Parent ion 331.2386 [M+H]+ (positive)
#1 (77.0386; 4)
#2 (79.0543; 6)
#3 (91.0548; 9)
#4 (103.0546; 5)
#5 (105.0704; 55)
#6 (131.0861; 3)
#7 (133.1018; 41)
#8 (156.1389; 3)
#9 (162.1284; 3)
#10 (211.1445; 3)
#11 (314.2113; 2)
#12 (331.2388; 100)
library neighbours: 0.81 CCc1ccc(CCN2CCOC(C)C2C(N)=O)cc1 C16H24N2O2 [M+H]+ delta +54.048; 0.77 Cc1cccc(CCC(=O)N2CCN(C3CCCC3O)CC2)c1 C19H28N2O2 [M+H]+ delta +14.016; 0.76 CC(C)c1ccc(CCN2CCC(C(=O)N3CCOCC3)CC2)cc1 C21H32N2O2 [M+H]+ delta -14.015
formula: C20H30N2O2
fragments: 211.1445 C11H19N2O2+, 133.1018 C10H13+, 131.0861 C10H11+, 105.0704 C8H9+, 103.0546 C8H7+, 91.0548 C7H7+, 79.0543 C6H7+, 77.0386 C6H5+
diagnostic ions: 91.0548 = benzyl/tropylium; 77.0386 = phenyl
smiles: C1CC(C2OCCC2C(N)=O)CCN1CCc1ccccc1CC
instrument: Bruker timsTOF Pro 2
collision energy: 20/40/60 eV combined
ccs: 180.6
